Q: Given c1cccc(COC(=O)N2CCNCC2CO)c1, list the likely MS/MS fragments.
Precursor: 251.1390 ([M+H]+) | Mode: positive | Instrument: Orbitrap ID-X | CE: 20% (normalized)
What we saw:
# M/Z,INTENSITY %
85.0756,3
91.0539,100
99.0913,5
115.0862,5
207.1490,35
251.1390,6
